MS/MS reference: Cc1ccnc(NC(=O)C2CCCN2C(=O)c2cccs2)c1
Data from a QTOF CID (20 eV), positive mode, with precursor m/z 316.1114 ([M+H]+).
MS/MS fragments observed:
Intense (30-100%): 180.0483 [C9H10NOS+] 208.0430 [C10H10NO2S+] | Moderate (5-30%): 110.9903 [C5H3OS+] 182.0451 298.1011 [C16H16N3OS+] 316.1120 [C16H18N3O2S+] | Faint (0-5%): 109.0764 [C6H9N2+] 210.0404
CCS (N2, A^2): 173.1
